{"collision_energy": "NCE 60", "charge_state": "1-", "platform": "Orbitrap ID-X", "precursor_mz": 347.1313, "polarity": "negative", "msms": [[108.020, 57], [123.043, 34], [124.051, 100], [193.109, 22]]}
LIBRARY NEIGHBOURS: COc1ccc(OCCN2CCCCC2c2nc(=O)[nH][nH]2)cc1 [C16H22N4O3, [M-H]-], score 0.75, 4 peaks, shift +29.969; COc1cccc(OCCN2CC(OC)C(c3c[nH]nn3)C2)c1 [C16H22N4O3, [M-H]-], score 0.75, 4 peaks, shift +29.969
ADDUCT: [M-H]-
NEUTRAL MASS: 348.1398
CANDIDATE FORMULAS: C13H25N4O3PS (+0.2 ppm), C16H22F2O6 (+0.4 ppm), C9H22F2N6O4S (-1.6 ppm), C14H22ClF5N2 (-1.7 ppm), C17H18F2N4O2 (-3.5 ppm); 40 CHNOPSFCl formulas within 5 ppm
FORMULA: C17H18F2N4O2
FRAGMENTS: 124.051 C5H6N3O-, 123.043 C5H5N3O-, 108.020 C4H2N3O-
SMILES: CC(=O)Nc1cnn(C2CCN(C(=O)Cc3ccc(F)cc3F)C2)c1
